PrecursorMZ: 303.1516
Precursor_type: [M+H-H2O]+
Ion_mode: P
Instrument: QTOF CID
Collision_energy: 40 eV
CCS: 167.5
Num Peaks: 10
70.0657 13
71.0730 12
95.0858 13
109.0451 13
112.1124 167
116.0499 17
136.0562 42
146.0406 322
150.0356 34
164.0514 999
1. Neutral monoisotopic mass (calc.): 320.1536
2. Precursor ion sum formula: C17H20FN2O2+
3. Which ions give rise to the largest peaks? 164.0514 C9H7FNO+; 150.0356 C8H5FNO+; 146.0406 C9H5FN+; 136.0562 C8H7FN+; 112.1124 C7H14N+
4. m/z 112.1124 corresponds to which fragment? C7H14N+
5. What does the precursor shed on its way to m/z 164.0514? C8H13NO
6. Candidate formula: C17H21FN2O3
7. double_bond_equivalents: 8
8. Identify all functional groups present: amide; lactam; alcohol; benzene ring; aryl fluoride
9. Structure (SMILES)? CC(C)(O)CN(C(=O)CC1C(=O)Nc2c(F)cccc21)C1CC1
